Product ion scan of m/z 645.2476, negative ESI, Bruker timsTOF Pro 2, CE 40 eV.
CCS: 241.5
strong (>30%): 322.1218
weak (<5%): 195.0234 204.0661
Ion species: [2M-H]-
Composition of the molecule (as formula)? C18H17N3O3
Give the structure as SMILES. CC(Cc1ccc(NC(=O)c2ccc3[nH]ncc3c2)cc1)C(=O)O
Compound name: 3-[4-(1H-indazole-5-amido)phenyl]-2-methylpropanoic acid
